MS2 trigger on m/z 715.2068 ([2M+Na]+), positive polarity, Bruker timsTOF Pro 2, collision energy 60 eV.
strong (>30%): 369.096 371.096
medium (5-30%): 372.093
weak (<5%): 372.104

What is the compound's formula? C18H19ClN2O3
